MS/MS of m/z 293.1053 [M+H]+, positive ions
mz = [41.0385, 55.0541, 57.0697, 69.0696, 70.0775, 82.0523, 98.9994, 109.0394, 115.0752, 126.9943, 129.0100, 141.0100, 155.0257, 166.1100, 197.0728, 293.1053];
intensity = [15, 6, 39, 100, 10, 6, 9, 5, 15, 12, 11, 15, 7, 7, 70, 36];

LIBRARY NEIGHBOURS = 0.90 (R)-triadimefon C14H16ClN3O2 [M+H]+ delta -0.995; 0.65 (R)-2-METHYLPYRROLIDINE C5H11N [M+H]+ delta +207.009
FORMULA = C15H17ClN2O2
CLASS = Phenol ethers
NAME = Climbazole
SMILES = CC(C)(C)C(=O)C(Oc1ccc(Cl)cc1)n1ccnc1
INSTRUMENT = Orbitrap ID-X
COLLISION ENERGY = stepped or merged NCE 20/30/60
